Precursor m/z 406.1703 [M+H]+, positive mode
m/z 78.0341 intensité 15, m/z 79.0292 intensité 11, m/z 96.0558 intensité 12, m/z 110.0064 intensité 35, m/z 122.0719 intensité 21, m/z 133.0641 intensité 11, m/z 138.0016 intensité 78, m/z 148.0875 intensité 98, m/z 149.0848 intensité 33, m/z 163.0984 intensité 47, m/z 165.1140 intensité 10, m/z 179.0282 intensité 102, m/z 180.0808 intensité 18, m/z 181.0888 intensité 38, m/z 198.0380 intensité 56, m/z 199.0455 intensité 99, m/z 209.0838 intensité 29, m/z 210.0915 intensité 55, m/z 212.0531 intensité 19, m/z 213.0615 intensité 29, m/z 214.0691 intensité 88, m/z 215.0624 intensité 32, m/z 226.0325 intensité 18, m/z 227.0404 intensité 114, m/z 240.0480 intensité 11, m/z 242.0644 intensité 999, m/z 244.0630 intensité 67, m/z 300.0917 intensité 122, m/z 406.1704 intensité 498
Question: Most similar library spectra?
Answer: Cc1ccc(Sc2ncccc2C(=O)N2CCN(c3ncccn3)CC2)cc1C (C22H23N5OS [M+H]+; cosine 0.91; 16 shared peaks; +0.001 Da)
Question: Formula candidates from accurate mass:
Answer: C22H23N5OS (+1.7 ppm), C17H31Cl2F2NO3 (-4.6 ppm), C22H26F2NO2P (-9.6 ppm); 117 CHNOPSFCl formulas within 10 ppm
Question: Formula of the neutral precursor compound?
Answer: C22H23N5OS
Question: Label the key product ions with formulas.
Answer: 300.0917 C14H14N5OS+; 242.0644 C14H12NOS+; 214.0691 C13H12NS+; 199.0455 C12H9NS+; 198.0380 C12H8NS+; 179.0282 C8H7N2OS+; 148.0875 C8H10N3+; 138.0016 C6H4NOS+
Question: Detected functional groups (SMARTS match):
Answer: amide; benzene ring; pyridine; piperazine; pyrimidine
Question: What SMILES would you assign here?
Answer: Cc1ccc(C)c(Sc2ncccc2C(=O)N2CCN(c3ncccn3)CC2)c1
Question: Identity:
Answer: 2-(4-{2-[(2,5-dimethylphenyl)sulfanyl]pyridine-3-carbonyl}piperazin-1-yl)pyrimidine
Question: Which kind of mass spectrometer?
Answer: Bruker timsTOF Pro 2
Question: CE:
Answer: stepped 20/40/60 eV
Question: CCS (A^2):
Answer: 203.1
